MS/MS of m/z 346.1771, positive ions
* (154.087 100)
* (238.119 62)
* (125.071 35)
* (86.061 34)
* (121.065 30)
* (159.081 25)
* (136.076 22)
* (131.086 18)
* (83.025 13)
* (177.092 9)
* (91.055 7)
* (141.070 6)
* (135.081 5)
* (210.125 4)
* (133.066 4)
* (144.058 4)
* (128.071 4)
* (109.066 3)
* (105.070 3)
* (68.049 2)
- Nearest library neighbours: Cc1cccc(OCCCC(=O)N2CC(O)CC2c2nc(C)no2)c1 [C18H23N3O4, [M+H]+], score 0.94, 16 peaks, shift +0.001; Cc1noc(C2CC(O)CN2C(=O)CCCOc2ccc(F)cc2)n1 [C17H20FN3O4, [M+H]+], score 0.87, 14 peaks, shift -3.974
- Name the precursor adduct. [M+H]+
- Monoisotopic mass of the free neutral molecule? 345.1689
- Possible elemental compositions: C15H24FN3O5 (-0.5 ppm), C21H22F3N (-1.8 ppm), C18H23N3O4 (+2.8 ppm), C10H28ClN7O2S (-4.5 ppm); 48 CHNOPSFCl formulas within 10 ppm
- Elemental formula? C18H23N3O4
- Annotated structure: Cc1noc(C2CC(O)CN2C(=O)CCCOc2ccccc2C)n1
- Which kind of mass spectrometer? Bruker timsTOF Pro 2
- Which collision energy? 40 eV
- CCS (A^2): 182.9
